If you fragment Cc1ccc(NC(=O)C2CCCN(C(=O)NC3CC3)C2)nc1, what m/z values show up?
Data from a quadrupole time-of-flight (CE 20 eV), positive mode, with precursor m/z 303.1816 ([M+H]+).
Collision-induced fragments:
84.081(2) (C5H10N+); 94.065(2) (C6H8N+); 109.076(6) (C6H9N2+); 112.076(14) (C6H10NO+); 121.076(2) (C7H9N2+); 135.056(16) (C7H7N2O+); 167.119(2) (C9H15N2O+); 195.113(46) (C10H15N2O2+); 220.145(21) (C12H18N3O+); 246.124(100) (C13H16N3O2+); 303.182(66) (C16H23N4O2+)
